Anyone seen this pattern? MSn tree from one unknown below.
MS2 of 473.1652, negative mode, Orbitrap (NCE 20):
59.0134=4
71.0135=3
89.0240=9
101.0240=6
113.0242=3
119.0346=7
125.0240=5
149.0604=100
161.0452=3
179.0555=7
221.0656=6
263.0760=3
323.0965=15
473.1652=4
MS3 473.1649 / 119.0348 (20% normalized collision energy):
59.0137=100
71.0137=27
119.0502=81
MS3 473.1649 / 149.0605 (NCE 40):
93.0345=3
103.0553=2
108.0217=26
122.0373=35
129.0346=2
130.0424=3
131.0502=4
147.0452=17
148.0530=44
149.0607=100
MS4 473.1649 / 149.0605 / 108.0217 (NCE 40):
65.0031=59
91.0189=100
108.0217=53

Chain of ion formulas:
C21H29O12-, minus C17H22O8 gives C4H7O4-
C21H29O12-, minus C12H20O10 gives C9H9O2-, minus C3H5 gives C6H4O2-
{"adduct": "[M-H]-", "formula": "C21H30O12", "smiles": "C=CCc1ccc(OC2OC(COC3OC(CO)C(O)C(O)C3O)C(O)C(O)C2O)c(O)c1"}
